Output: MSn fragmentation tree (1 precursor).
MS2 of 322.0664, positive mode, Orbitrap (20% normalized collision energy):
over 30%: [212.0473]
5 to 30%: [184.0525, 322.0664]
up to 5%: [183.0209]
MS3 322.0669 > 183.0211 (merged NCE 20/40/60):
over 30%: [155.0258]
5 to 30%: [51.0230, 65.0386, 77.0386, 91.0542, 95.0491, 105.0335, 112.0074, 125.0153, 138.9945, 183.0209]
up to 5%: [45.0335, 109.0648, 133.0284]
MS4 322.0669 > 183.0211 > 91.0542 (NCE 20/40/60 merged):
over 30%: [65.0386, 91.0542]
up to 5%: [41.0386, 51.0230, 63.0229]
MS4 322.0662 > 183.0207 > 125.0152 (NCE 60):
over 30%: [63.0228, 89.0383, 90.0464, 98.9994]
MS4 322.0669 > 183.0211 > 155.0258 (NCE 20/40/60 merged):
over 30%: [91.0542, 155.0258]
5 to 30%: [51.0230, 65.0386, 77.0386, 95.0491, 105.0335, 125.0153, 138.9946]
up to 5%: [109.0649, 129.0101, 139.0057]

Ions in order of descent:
C16H17ClNO2S+ -(C7H9NS)-> C9H8ClO2+ -(C2HClO2)-> C7H7+
C16H17ClNO2S+ -(C7H9NS)-> C9H8ClO2+ -(C2H2O2)-> C7H6Cl+
C16H17ClNO2S+ -(C7H9NS)-> C9H8ClO2+ -(CO)-> C8H8ClO+
Adduct: [M+H]+
Formula: C16H16ClNO2S
Class: Amino acids, peptides, and analogues
Name: clopidogrel
Smiles: COC(=O)C(c1ccccc1Cl)N1CCc2sccc2C1
